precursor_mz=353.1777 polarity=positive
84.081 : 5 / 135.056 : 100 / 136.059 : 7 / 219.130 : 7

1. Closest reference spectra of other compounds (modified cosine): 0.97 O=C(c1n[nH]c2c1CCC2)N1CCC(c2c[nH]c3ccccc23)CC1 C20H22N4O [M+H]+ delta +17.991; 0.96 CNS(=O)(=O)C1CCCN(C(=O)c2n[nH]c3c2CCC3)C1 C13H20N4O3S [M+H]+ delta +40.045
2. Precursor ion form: [M+H]+
3. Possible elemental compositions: C20H21FN4O (+1.4 ppm), C13H29N4O3PS (+1.8 ppm), C14H26ClFN4O3 (+7.6 ppm), C17H31ClFO2P (-8.5 ppm); 52 CHNOPSFCl formulas within 10 ppm
4. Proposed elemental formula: C20H21FN4O
5. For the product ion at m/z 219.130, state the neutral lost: C7H6N2O
6. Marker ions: 84.081 = tetrahydropyridinium (piperidine type)
7. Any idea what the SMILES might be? O=C(c1n[nH]c2c1CCC2)N1CCC(c2c[nH]c3ccc(F)cc23)CC1
8. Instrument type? Bruker timsTOF Pro 2
9. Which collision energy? 40 eV
10. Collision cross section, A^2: 188.3
